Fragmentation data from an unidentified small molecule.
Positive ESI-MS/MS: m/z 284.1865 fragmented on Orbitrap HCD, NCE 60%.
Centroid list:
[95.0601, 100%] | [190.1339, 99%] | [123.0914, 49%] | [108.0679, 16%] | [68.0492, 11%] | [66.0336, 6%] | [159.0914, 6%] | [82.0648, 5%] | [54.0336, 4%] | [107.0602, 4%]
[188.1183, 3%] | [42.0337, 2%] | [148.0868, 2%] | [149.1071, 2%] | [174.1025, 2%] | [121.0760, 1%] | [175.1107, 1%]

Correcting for [M+H]+, the parent compound comes out at 284.1865 - 1.0073 = 283.1792 Da.
Accurate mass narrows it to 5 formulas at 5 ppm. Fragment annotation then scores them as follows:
C8H25N7O2S +0.6 ppm, 1%
C16H21N5 -1.7 ppm, 100%
C15H25NO4 +3.1 ppm, 9%
C13H27F2NOS +3.8 ppm, 1%
Result: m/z 95.0601 explained (C5H7N2+, C16H21N5); not explained (C15H25NO4).
Of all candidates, C16H21N5 explains the product ions best (-1.7 ppm, RDBE 9).
Going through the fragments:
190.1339 C11H16N3+, loss of C5H6N2
188.1183 C11H14N3+, loss of C5H8N2
159.0914 C10H11N2+, loss of C6H11N3
108.0679 C6H8N2+, loss of C10H14N3
107.0602 C6H7N2+, loss of C10H15N3
95.0601 C5H7N2+, loss of C11H15N3
66.0336 C4H4N+, loss of C12H18N4
The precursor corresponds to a C16H21N5 species with structure Cc1[nH]ncc1CN(C)c1nc(C2CC2)nc2c1CCC2.
Similar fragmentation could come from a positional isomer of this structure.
